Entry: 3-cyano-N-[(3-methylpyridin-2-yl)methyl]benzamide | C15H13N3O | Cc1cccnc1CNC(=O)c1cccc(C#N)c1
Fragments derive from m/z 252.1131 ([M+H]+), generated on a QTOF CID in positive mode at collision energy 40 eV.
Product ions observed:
           ProductMz    RelativeIntensity                  Ion
--------------------------------------------------------------
            106.0654                 1000               C7H8N+
            102.0341                  886               C7H4N+
            130.0293                  816              C8H4NO+
             79.0543                  286                C6H7+
             77.0385                  196                C6H5+
             75.0229                   33                C6H3+
             78.0340                   29               C5H4N+
